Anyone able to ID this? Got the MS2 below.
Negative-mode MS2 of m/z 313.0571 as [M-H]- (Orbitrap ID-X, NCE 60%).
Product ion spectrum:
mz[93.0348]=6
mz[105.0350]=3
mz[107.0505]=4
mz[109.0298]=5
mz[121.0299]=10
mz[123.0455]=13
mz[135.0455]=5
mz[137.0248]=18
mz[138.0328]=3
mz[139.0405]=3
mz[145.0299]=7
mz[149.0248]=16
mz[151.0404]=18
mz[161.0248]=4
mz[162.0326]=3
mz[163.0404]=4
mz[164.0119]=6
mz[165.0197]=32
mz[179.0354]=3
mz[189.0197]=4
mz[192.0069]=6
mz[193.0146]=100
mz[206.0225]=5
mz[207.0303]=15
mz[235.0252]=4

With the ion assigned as [M-H]-, the free molecule has mass 313.0571 + 1.0073 = 314.0644.
32 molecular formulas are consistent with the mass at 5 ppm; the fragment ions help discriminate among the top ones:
C12H12F2N4O2S -1.7 ppm, 98%
C9H10F4N4O4 +1.8 ppm, 96%
C13H14O9 +1.9 ppm, 100%
C14H10N4O5 -2.4 ppm, 99%
Tie-break: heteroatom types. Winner C13H14O9 (+1.9 ppm, RDBE 7); runner-up C14H10N4O5 needs more element kinds.
Major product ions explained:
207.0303 C10H7O5-, loss of C3H6O4
193.0146 C9H5O5-, loss of C4H8O4
165.0197 C8H5O4-, loss of C5H8O5
151.0404 C8H7O3-, loss of C5H6O6
149.0248 C8H5O3-, loss of C5H8O6
145.0299 C9H5O2-, loss of C4H8O7
137.0248 C7H5O3-, loss of C6H8O6
123.0455 C7H7O2-, loss of C6H6O7
121.0299 C7H5O2-, loss of C6H8O7
Q: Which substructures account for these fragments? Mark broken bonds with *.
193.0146 *C1OC(=O)c2cc(O)c(O)c(O)c2C1*
Biosynthetic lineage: Shikimates and Phenylpropanoids > Coumarins
Where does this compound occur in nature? Ardisia japonica, Mallotus philippinensis, Mallotus japonicus and others
Result: Norbergenin | C13H14O9 | O=C1OC2C(OC(CO)C(O)C2O)c2c1cc(O)c(O)c2O
